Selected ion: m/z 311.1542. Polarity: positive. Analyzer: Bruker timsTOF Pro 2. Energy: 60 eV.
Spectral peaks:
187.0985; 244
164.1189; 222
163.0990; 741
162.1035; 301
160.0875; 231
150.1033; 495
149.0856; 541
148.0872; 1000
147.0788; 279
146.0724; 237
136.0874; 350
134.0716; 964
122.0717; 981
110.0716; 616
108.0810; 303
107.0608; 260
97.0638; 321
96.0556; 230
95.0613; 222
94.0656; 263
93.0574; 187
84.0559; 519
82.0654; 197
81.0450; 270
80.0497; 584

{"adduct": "[M+H]+", "formula": "C14H22N4O2S", "rdbe": "6", "smiles": "Cc1n[nH]c(C2CN(S(=O)(=O)C3(C)CC3)CC2C2CC2)n1"}
